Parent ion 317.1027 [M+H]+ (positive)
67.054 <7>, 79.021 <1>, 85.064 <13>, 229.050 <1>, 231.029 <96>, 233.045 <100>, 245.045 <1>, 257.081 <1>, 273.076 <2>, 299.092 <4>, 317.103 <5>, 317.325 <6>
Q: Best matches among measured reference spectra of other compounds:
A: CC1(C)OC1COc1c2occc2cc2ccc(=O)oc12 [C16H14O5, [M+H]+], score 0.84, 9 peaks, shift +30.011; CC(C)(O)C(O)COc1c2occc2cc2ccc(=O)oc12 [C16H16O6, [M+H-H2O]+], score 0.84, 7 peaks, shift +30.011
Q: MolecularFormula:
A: C17H16O6
Q: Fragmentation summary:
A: 299.092 C17H15O5+; 233.045 C12H9O5+; 231.029 C12H7O5+; 85.064 C5H9O+; 67.054 C5H7+
Q: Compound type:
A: Furanocoumarins
Q: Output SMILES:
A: COc1c2ccoc2c(OCC2OC2(C)C)c2oc(=O)ccc12
Q: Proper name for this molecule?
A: Byakangelicol
Q: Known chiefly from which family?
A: Apiaceae
Q: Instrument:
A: Orbitrap ID-X
Q: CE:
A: NCE 15
